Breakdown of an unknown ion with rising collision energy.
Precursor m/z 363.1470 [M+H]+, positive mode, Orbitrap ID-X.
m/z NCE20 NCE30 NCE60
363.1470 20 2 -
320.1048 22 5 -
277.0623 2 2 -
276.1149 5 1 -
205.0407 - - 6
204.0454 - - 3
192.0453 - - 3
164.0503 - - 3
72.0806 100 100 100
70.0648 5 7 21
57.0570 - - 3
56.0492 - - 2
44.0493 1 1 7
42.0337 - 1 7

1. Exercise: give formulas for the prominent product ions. 320.1048 C15H15FN3O4+, 72.0806 C4H10N+, 70.0648 C4H8N+
2. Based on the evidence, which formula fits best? C17H19FN4O4
3. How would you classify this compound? Quinolines and derivatives / Quinoline carboxylic acids
4. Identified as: Marbofloxacin
5. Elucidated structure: CN1CCN(c2c(F)cc3c(=O)c(C(=O)O)cn4c3c2OCN4C)CC1
